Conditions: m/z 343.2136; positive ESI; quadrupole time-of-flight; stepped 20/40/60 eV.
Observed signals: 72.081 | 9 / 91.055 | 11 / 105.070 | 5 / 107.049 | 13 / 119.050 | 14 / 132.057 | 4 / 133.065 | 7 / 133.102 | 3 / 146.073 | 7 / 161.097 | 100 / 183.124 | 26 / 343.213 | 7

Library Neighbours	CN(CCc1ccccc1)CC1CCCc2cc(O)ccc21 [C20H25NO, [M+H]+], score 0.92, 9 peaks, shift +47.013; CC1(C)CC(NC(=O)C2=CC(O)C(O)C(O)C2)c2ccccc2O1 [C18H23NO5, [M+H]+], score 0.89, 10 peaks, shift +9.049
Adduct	[M+H]+
Formula	C19H26N4O2
Fragments	183.124 C8H15N4O+, 161.097 C11H13O+, 146.073 C8H8N3+, 133.065 C9H9O+, 119.050 C8H7O+, 107.049 C7H7O+, 91.055 C7H7+, 72.081 C4H10N+
Rdbe	9
Groups	amide; tertiary amine; benzene ring; pyrazole
Smiles	CN(C)CCn1ccc(C(=O)NC2CC(C)(C)Oc3ccccc32)n1
